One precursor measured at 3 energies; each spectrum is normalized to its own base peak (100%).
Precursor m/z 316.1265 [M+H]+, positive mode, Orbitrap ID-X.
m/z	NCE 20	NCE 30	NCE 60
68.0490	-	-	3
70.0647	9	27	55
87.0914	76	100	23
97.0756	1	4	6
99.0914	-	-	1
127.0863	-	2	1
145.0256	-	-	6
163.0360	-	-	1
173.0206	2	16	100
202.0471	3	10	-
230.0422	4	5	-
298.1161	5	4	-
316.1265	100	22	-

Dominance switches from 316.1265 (C14H17F3N3O2+) to 173.0206 (C8H4F3O+) across the collision energy range.
Which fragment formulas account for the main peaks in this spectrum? 202.0471 C9H7F3NO+, 173.0206 C8H4F3O+, 87.0914 C4H11N2+, 70.0647 C4H8N+
So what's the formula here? C14H16F3N3O2
Suggested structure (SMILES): O=C(CNC(=O)c1cccc(C(F)(F)F)c1)NC1CCNC1
